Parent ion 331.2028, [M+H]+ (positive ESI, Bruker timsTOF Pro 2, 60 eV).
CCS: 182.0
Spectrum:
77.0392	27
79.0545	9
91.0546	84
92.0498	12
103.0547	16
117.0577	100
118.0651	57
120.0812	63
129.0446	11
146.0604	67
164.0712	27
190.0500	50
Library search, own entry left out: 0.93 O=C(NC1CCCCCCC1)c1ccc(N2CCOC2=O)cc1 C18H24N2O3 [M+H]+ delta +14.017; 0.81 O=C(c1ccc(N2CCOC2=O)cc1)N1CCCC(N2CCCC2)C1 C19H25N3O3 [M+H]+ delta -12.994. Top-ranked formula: C19H26N2O3. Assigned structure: CN(C(=O)c1ccc(N2CCOC2=O)cc1)C1CCCCCCC1.
